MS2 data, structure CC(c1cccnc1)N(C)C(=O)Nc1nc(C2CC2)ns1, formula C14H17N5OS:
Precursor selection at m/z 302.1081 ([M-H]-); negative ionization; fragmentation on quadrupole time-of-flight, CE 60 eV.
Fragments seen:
m/z (Th)  RA [%]  ion
78.035  100.0  C5H4N-
98.035  11.4
131.062  38.5  C8H7N2-
133.077  54.7  C8H9N2-
140.027  7.5
140.029  19.8  C5H6N3S-
173.044  6.3
173.049  6.0
203.092  10.2
203.096  12.3
CCS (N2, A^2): 177.7
